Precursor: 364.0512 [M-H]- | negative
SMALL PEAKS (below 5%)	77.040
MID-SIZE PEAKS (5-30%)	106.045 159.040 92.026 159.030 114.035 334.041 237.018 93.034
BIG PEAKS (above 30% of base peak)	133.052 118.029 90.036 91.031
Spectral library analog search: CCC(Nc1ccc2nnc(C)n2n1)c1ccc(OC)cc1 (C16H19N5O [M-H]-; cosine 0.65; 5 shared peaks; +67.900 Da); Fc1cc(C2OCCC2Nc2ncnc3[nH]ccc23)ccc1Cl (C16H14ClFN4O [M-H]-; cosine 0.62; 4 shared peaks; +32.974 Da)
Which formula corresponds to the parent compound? C17H11N5O3S
Assigned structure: O=C(Nc1ccc2nncn2c1)c1csc(-c2ccc3c(c2)OCO3)n1
MS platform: Bruker timsTOF Pro 2
Energy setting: 60 eV
Collision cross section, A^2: 191.8
